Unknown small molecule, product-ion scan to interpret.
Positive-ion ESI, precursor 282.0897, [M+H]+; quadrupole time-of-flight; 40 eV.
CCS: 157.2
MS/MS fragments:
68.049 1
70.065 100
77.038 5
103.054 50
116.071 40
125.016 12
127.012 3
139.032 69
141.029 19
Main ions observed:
139.032 C8H8Cl+; 103.054 C8H7+; 70.065 C4H8N+
Give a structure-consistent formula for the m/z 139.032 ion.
C8H8Cl+
What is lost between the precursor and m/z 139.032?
C6H9NO3
List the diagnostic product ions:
125.016 = chlorobenzyl; 77.038 = phenyl; 70.065 = pyrrolinium (proline/pyrrolidine immonium)
What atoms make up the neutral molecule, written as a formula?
C14H16ClNO3
Elucidated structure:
C(CC(=O)N1CCCC1C(=O)O)c1cccc(Cl)c1
